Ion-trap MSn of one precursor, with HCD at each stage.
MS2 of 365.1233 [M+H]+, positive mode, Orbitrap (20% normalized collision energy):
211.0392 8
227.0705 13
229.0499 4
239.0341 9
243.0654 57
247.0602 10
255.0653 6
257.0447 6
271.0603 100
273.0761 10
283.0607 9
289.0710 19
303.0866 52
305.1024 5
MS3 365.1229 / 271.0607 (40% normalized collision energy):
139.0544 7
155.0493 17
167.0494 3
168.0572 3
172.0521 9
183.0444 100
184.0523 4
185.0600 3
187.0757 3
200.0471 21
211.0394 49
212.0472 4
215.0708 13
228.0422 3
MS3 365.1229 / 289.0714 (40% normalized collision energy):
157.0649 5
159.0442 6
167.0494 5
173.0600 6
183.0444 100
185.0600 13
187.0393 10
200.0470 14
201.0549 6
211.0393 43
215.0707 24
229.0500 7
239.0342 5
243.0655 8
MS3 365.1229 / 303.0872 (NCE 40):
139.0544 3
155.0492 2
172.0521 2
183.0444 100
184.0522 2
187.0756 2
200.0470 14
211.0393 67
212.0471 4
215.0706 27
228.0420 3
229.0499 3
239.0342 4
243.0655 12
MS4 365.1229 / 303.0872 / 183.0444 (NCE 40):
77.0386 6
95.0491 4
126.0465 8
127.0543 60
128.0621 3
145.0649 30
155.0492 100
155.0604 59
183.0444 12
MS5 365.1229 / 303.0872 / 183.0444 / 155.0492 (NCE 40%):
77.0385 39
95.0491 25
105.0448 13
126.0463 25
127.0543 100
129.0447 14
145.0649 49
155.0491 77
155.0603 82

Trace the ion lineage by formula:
C18H21O8+, minus C3H10O3 gives C15H11O5+
C18H21O8+, minus C3H8O2 gives C15H13O6+
C18H21O8+, minus C2H6O2 gives C16H15O6+, minus C4H8O4 gives C12H7O2+, minus CO gives C11H7O+
FORMULA: C18H20O8
SMILES: COC(=O)CC1CC2(C(=O)c3c(O)cccc3C2(O)C(=O)OC)C(C)O1
